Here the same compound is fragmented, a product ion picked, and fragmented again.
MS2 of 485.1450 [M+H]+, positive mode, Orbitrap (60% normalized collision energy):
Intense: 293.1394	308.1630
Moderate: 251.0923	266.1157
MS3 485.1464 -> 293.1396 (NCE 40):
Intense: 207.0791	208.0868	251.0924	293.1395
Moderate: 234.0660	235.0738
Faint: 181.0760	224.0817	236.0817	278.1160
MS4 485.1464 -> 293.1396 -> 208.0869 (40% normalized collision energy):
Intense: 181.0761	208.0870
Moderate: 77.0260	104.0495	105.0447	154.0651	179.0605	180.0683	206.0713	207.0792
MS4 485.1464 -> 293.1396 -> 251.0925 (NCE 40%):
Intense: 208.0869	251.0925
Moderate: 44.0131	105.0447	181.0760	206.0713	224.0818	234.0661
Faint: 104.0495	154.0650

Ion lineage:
C24H23F2N4O3S+ -(C7H6F2O2S)-> C17H17N4O+ -(C3H6)-> C14H11N4O+
1. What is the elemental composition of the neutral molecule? C24H22F2N4O3S
2. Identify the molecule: 4-[5-(3,5-DIFLUOROBENZENESULFONAMIDO)-1-METHYL-1H-1,3-BENZODIAZOL-2-YL]-N-(PROPAN-2-YL)BENZAMIDE
3. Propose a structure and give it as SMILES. c1cc(C(=O)NC(C)C)ccc1-c1nc2cc(NS(=O)(=O)c3cc(F)cc(F)c3)ccc2n1C
